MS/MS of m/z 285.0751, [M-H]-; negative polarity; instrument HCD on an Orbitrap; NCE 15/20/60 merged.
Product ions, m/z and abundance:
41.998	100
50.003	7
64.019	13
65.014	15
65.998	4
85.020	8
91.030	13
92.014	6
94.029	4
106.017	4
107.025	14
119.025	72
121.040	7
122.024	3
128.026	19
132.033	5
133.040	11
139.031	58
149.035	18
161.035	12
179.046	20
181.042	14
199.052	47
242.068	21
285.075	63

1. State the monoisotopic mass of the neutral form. 286.0826
2. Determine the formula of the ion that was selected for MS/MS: C9H10FN6O4-
3. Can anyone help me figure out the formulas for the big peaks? 199.052 C8H8FN2O3-; 181.042 C8H6FN2O2-; 139.031 C6H4FN2O-; 128.026 C4H3FN3O-; 107.025 C5H3N2O-; 85.020 C3H2FN2-; 65.014 C3HN2-; 41.998 CNO-
4. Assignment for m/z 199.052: C8H8FN2O3-
5. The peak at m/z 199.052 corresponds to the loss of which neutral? CH2N4O
6. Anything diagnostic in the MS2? 41.998 = cyanate
7. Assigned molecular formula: C9H11FN6O4
8. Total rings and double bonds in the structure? 7
9. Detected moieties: alcohol; aniline nitrogen; pyrimidine; aryl fluoride
10. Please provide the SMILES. [N-]=[N+]=NC1C(CO)OC(n2cc(F)c(N)nc2=O)C1O
11. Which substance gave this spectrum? 3'-Azido-3'-deoxy-5-fluorocytidine
